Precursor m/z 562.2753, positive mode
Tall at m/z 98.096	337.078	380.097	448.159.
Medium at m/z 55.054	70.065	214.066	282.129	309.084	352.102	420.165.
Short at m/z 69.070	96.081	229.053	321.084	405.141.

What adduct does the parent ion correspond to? [M+H]+
Formulas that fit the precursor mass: C16H39F4N9O6S (0.0 ppm), C27H34F3N7O3 (+0.9 ppm), C19H41FN7O9P (-1.3 ppm), C28H42ClF2NO6 (+2.1 ppm); 154 CHNOPSFCl formulas within 5 ppm
Molecular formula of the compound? C27H34F3N7O3
Functional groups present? amide; lactam; methoxy; tertiary amine; aniline nitrogen; benzene ring; piperidine
Predicted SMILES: COc1cc(C(=O)NC2CCN(C)CC2)c(F)cc1Nc1ncc2c(n1)N(C1CCCC1)CC(F)(F)C(=O)N2C
Instrument: Orbitrap ID-X
Energy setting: NCE 60%
